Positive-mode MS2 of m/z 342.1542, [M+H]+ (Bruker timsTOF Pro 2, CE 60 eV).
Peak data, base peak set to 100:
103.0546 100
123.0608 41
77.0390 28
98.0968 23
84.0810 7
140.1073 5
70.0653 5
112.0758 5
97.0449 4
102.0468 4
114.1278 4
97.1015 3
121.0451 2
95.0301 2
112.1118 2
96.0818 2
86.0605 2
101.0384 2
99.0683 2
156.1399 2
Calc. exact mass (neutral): 341.1461. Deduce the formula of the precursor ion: C17H25FNO3S+. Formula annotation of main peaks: 140.1073 C8H14NO+; 123.0608 C8H8F+; 112.0758 C6H10NO+; 103.0546 C8H7+; 98.0968 C6H12N+; 84.0810 C5H10N+; 77.0390 C6H5+; 70.0653 C4H8N+. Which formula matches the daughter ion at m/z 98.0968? C6H12N+. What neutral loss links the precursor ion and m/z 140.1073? C9H11FO2S. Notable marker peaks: 84.0810 = tetrahydropyridinium (piperidine type); 77.0390 = phenyl. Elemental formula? C17H24FNO3S. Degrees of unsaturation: 6. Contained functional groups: amide, sulfone, benzene ring, piperidine, aryl fluoride. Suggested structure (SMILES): CC1CCCC(C)N1C(=O)CS(=O)(=O)C(C)c1cccc(F)c1.
